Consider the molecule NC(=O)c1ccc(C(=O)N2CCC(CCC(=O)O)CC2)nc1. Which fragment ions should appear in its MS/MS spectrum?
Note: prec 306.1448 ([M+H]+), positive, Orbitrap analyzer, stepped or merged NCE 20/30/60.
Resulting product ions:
44.0130 17
55.0540 5
69.0696 9
78.0335 56
98.0598 6
105.0697 2
115.0865 8
122.0963 6
139.0500 100
161.0378 2
166.0611 3
167.0451 39
178.0610 4
270.1238 8
288.1344 58
306.1451 62
